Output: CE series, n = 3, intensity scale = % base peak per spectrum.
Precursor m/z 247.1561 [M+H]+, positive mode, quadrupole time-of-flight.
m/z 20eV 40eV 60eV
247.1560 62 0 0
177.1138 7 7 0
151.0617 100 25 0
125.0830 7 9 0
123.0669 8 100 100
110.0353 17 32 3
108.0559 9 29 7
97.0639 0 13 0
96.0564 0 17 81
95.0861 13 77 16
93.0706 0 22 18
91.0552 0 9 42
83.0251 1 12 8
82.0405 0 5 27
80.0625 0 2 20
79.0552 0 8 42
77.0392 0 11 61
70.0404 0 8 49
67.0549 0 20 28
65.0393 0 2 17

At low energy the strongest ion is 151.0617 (C6H7N4O+), but at high energy 123.0669 (C5H7N4+) outgrows it.
Q: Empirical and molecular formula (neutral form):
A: C13H18N4O
Q: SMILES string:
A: O=C(C(C1CC1)C1CC1)N1CCn2ncnc2C1
